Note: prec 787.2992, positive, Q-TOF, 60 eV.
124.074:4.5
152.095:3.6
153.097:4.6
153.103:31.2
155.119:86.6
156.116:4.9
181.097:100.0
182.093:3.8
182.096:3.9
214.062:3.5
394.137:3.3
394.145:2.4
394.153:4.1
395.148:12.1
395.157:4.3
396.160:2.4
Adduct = [2M+H]+
Formula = C19H24ClN3O4
Precursor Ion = C38H49Cl2N6O8+
Smiles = CN1CC2C(CCCN2C(=O)NCCc2cc(Cl)c3c(c2)OCCO3)C1=O
